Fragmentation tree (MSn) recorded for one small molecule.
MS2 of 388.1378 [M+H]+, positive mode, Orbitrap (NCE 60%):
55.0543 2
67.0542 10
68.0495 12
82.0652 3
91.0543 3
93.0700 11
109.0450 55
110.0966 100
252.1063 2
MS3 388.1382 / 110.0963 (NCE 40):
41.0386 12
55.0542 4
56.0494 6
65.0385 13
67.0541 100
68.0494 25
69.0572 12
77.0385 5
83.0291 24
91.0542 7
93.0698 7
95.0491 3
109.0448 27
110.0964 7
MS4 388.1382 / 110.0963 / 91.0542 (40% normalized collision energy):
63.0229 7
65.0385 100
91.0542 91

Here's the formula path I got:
C21H23FNO3S+, minus C14H11FO3S gives C7H12N+, minus H5N gives C7H7+
formula	C21H22FNO3S
smiles	S(=O)(=O)(c1ccccc1)C1CC2CCC(C1)N2C(=O)Cc1ccc(F)cc1
